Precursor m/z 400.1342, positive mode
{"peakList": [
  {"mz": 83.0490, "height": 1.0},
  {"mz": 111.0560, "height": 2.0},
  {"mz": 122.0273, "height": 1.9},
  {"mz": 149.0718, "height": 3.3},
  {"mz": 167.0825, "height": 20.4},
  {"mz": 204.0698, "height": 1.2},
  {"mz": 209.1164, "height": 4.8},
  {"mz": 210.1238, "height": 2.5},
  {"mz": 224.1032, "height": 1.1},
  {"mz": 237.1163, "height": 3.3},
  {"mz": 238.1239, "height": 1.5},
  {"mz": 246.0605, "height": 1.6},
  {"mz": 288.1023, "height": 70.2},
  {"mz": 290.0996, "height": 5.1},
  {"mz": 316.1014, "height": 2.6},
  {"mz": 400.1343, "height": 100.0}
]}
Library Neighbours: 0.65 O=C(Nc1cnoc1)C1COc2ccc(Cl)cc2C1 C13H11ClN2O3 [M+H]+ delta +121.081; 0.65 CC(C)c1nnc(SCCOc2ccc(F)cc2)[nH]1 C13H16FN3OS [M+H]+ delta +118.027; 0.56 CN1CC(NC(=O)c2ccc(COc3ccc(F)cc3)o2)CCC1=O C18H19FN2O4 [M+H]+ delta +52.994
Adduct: [M+H]+
Candidate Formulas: C17H22FN3O5S (+1.3 ppm), C28H17NO2 (+2.5 ppm), C15H19F2N7O2S (-5.0 ppm); 147 CHNOPSFCl formulas within 10 ppm
Formula: C17H22FN3O5S
Smiles: Cc1noc(C2CCC(CN(CCOc3ccc(F)cc3)S(C)(=O)=O)O2)n1
Instrument: Bruker timsTOF Pro 2
Collision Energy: 20 eV
Ccs: 183.5
